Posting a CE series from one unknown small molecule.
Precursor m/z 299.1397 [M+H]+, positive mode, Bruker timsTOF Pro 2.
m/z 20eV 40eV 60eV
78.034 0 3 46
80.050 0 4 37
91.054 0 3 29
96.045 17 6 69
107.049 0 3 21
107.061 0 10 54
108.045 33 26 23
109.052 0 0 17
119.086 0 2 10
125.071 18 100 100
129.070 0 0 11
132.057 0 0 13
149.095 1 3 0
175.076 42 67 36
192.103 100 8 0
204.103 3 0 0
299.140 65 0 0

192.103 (C11H14NO2+) dominates at low energy and 125.071 (C6H9N2O+) at high energy.
- Annotate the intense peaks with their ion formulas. 192.103 C11H14NO2+; 175.076 C11H11O2+; 132.057 C9H8O+; 129.070 C10H9+; 125.071 C6H9N2O+; 119.086 C9H11+; 109.052 C6H7NO+; 108.045 C6H6NO+
- What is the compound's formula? C17H18N2O3
- In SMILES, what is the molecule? O=C(NCc1ccc(O)nc1)c1ccc2c(c1O)CCCC2
